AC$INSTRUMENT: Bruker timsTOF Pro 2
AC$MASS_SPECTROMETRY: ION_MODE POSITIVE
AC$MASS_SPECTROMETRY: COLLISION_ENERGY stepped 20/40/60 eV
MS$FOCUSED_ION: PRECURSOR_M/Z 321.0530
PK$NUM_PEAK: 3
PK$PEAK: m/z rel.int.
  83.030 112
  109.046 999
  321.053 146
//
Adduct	[M+H]+
Formula	C15H13FN2OS2
Fragments	109.046 C7H6F+
Smiles	CCn1c(SCc2cccc(F)c2)nc2ccsc2c1=O
Name	3-ethyl-2-{[(3-fluorophenyl)methyl]sulfanyl}-3H,4H-thieno[3,2-d]pyrimidin-4-one
